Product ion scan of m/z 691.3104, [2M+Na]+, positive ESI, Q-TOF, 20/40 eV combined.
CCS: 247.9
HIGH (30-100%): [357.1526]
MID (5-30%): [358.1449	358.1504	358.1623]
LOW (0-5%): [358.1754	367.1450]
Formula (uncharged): C14H21F3N4O2.
